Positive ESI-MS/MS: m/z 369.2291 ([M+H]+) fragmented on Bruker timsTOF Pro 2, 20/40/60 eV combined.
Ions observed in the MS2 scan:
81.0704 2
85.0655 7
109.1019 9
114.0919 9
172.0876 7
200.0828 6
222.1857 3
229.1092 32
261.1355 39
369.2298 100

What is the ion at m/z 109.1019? C8H13+
The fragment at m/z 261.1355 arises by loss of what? C8H12
Empirical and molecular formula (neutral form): C21H28N4O2
Determine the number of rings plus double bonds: 10
Candidate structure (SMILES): COC1(c2nc(-c3ccccn3)no2)CCN(C2C=CCCCCC2)CC1
Common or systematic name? 2-{5-[1-(cyclooct-2-en-1-yl)-4-methoxypiperidin-4-yl]-1,2,4-oxadiazol-3-yl}pyridine
